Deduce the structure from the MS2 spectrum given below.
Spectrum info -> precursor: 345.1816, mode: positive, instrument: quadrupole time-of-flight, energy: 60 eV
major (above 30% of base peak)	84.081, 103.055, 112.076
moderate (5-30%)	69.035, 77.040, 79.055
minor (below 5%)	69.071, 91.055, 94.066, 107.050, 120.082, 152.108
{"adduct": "[M+H]+", "diagnostic_ions": "91.055 = benzyl/tropylium, 84.081 = tetrahydropyridinium (piperidine type), 77.040 = phenyl", "formula": "C19H24N2O4", "rdbe": "9", "smiles": "O=C(NCC(C(=O)O)c1ccccc1)C1CCCN(C(=O)C2CC2)C1", "name": "3-[(1-cyclopropanecarbonylpiperidin-3-yl)formamido]-2-phenylpropanoic acid"}
